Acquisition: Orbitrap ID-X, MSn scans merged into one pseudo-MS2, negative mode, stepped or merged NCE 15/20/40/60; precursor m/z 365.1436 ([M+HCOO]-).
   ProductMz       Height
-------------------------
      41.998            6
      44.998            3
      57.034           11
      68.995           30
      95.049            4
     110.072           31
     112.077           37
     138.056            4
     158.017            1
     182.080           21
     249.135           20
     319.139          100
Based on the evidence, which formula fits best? C13H19F3N4O2. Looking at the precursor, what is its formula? C14H20F3N4O4-. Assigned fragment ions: 319.139 C13H18F3N4O2-, 112.077 C6H10NO-, 110.072 C5H8N3-. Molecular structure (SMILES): Cc1cc(NC(=O)N2CCCC(O)(C(F)(F)F)CC2)n(C)n1.
